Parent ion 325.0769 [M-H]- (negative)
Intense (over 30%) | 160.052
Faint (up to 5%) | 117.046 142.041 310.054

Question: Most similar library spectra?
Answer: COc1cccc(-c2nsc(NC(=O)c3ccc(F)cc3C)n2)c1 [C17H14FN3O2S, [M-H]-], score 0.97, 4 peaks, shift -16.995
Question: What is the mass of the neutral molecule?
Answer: 326.0837
Question: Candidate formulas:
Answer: C16H14N4O2S (+1.3 ppm), C14H16FN2O4P (+3.1 ppm), C14H19N2O3PS (-3.8 ppm), C9H17F3O9 (+5.2 ppm); 83 CHNOPSFCl formulas within 10 ppm
Question: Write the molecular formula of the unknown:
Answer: C16H14N4O2S
Question: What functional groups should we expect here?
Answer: amide, methoxy, benzene ring, pyridine
Question: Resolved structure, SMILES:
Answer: COc1cccc(-c2nsc(NC(=O)c3cccnc3C)n2)c1
Question: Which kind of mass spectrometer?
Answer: Bruker timsTOF Pro 2
Question: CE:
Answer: 40 eV
Question: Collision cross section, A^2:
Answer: 248.3
